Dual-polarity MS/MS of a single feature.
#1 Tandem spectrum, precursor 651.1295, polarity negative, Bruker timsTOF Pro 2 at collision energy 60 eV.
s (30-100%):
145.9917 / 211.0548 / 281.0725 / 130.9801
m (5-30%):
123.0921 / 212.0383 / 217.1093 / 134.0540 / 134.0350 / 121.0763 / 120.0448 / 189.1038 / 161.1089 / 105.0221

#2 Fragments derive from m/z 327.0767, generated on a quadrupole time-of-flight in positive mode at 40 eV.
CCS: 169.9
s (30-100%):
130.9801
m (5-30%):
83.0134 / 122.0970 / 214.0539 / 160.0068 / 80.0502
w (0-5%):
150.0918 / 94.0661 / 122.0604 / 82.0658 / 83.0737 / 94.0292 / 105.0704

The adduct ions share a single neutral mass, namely 326.0684 from 651.1295 as [2M-H]-, 326.0694 from 327.0767 as [M+H]+.
formula	C12H14N4O5S
fragments	from the [M+H]+ precursor, 214.0539 C9H12NO3S+; 160.0068 C5H6NO3S+; 130.9801 C4H3O3S+; 80.0502 C5H6N+
smiles	O=C(O)c1cn(C2CCCN(S(=O)(=O)c3ccco3)C2)nn1
name	1-[1-(furan-2-sulfonyl)piperidin-3-yl]-1H-1,2,3-triazole-4-carboxylic acid
